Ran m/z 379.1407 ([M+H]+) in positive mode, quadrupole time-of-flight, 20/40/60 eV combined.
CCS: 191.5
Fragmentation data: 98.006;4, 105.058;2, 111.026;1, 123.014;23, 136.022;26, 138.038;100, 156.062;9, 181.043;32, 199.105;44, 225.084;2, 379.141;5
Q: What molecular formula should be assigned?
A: C18H20F2N4OS
Q: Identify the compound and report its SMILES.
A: O=C(NC(c1nccs1)C1CC1)N1CCN(c2cc(F)ccc2F)CC1
